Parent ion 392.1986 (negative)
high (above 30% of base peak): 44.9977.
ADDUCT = [M+HCOO]-
FORMULA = C22H25N3O
SMILES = CCC(C(=O)NCCc1ccc(-c2ccnn2C)cc1)c1ccccc1
INSTRUMENT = Orbitrap ID-X
COLLISION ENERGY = NCE 20%
